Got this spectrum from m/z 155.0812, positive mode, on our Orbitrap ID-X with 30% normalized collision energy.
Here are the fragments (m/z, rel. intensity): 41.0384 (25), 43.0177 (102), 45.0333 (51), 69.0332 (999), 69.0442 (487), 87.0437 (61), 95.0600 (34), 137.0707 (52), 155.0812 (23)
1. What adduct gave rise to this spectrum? [M+H]+
2. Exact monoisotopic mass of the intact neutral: 154.0742
3. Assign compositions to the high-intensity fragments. 69.0442 C3H5N2+, 69.0332 C4H5O+, 43.0177 C2H3O+
4. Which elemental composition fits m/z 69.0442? C3H5N2+
5. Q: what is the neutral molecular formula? C7H10N2O2
6. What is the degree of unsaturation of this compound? 4
7. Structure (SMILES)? n1cccn1C(C)CC(=O)O
8. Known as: 3-(1H-Pyrazol-1-yl)butanoic acid
